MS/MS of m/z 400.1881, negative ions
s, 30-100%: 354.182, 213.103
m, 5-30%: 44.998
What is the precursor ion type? [M+HCOO]-. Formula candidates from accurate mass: C20H25N3O3 (+0.9 ppm), C18H27F2N3S (+1.5 ppm), C10H23F2N9O3 (+2.0 ppm), C17H29ClF3NO (+2.6 ppm), C15H26ClN7O (+3.3 ppm); 21 CHNOPSFCl formulas within 5 ppm. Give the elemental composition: C20H25N3O3. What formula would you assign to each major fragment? 354.182 C20H24N3O3-; 213.103 C13H13N2O-. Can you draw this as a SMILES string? Cc1cccc(Oc2ccc(NC(=O)NC3(C)CCOCC3)cn2)c1C. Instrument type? Orbitrap ID-X. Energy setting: 20% (normalized).
